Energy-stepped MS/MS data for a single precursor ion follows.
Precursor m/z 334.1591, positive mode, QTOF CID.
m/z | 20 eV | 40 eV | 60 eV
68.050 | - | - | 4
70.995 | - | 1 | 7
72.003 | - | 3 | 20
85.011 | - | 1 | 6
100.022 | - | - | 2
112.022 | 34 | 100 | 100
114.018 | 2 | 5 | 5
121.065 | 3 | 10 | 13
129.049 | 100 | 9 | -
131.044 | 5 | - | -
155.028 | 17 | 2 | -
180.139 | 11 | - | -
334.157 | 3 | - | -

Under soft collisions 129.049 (C5H9N2S+) leads; under hard collisions 112.022 (C5H6NS+) leads.
What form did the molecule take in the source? [M+H]+
Give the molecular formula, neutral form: C17H23N3O2S
In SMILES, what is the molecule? COc1ccc(CCC(C)NC(=O)NCc2nc(C)cs2)cc1
